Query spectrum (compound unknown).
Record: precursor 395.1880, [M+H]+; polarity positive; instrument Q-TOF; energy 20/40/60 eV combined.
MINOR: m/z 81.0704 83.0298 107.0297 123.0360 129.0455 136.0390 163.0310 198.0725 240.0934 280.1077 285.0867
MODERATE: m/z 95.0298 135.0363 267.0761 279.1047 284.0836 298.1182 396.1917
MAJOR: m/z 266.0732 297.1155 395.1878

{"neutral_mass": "394.1805", "precursor_ion": "C22H24FN4O2+", "fragments": "297.1155 C16H14FN4O+; 279.1047 C16H12FN4+; 266.0732 C15H9FN3O+", "formula": "C22H23FN4O2", "rdbe": "13", "groups": "amide, alcohol, benzene ring, aryl fluoride", "smiles": "CN(C(=O)c1nc(-c2ccccc2)n(-c2ccc(F)cc2)n1)C1CCC(O)CC1"}
